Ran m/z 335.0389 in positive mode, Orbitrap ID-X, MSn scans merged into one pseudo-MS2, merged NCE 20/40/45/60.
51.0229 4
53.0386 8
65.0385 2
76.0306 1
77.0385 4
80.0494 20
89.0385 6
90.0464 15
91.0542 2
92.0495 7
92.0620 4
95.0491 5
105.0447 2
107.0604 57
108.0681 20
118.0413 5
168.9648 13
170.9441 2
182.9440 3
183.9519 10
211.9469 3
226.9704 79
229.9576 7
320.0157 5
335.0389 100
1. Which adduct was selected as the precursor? [M+H]+
2. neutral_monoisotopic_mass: 334.0317
3. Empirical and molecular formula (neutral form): C15H15BrN2O2
4. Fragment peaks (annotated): 226.9704 C9H8BrO2+; 108.0681 C6H8N2+; 107.0604 C6H7N2+; 90.0464 C7H6+; 80.0494 C5H6N+
5. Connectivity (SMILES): COc1c(C)cc(Br)cc1C(=O)NCc1cccnc1
6. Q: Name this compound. 5-bromo-2-methoxy-3-methyl-N-(3-pyridinylmethyl)benzamide
